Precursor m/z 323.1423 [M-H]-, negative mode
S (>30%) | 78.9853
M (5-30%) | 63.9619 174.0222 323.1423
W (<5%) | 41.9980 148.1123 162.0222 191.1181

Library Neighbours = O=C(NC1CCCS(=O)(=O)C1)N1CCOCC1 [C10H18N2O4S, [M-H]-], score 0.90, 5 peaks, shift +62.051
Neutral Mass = 324.1508
Candidate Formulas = C10H25N6O2PS (-0.5 ppm), C9H21FN8O2S (+1.1 ppm), C16H24N2O3S (-3.7 ppm), C14H23F3N2OS (+3.9 ppm), C12H20N8OS (+4.6 ppm); 20 CHNOPSFCl formulas within 5 ppm
Formula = C16H24N2O3S
Smiles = CC(C)(C)c1ccc(NC(=O)N2CCC(S(C)(=O)=O)C2)cc1
Instrument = Orbitrap ID-X
Collision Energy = 20% (normalized)
